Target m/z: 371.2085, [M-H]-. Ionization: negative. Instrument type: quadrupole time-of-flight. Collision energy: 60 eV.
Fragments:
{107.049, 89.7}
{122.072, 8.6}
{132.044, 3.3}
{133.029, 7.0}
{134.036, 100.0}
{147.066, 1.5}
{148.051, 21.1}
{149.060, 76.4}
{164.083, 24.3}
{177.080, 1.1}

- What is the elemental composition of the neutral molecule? C20H28N4O3
- What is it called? N-[6-(N-methylacetamido)pyridin-3-yl]-1-(oxan-4-yl)-2-azaspiro[3.3]heptane-2-carboxamide
- Compound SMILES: CC(=O)N(C)c1ccc(NC(=O)N2CC3(CCC3)C2C2CCOCC2)cn1
